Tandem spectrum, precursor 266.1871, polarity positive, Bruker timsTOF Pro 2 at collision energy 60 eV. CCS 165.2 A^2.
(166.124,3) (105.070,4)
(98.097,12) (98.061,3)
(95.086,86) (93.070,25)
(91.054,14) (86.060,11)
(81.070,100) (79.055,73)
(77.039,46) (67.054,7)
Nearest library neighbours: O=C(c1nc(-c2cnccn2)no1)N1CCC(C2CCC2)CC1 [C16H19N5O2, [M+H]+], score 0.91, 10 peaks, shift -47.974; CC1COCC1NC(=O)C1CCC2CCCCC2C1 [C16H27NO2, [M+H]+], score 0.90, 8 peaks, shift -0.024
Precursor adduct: [M+H]+
Formulas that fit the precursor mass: C7H23N9S (+0.4 ppm), C14H23N3O2 (+3.0 ppm), C9H24ClN7 (+6.2 ppm), C7H20FN9O (+8.8 ppm), C11H27N3O2S (-9.7 ppm); 8 CHNOPSFCl formulas within 10 ppm
Molecular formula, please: C14H23N3O2
Product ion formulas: 98.097 C6H12N+, 95.086 C7H11+, 93.070 C7H9+, 91.054 C7H7+, 86.060 C4H8NO+, 81.070 C6H9+, 79.055 C6H7+, 77.039 C6H5+
Structure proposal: Cc1noc(C)c1N(C)C(=O)CC1CCCCC1N
